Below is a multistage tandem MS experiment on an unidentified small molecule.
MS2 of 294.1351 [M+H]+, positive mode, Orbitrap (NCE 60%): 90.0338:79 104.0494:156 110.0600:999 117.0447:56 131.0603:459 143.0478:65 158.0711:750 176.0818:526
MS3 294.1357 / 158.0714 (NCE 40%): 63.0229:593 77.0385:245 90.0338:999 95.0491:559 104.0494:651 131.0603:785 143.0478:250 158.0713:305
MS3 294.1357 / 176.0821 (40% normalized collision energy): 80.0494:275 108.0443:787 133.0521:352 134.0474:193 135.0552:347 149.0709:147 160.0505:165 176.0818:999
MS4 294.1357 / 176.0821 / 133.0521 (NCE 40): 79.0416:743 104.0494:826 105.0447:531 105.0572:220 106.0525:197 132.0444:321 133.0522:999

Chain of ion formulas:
C16H16N5O+, minus C7H8N2O gives C9H8N3+
1. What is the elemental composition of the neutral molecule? C16H15N5O
2. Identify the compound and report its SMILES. Cc1cc(NC(=O)c2cncc(-c3cnn(C)c3)c2)ccn1
